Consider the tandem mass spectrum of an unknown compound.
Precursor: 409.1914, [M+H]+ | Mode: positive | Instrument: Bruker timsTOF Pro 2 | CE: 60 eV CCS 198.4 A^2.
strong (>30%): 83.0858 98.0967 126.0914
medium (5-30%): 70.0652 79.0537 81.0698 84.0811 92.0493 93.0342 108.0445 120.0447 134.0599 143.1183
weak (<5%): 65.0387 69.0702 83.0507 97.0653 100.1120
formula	C19H28N4O4S
name	N-(4-{[4-(azepane-1-carbonyl)piperazin-1-yl]sulfonyl}phenyl)acetamide
smiles	CC(=O)Nc1ccc(S(=O)(=O)N2CCN(C(=O)N3CCCCCC3)CC2)cc1
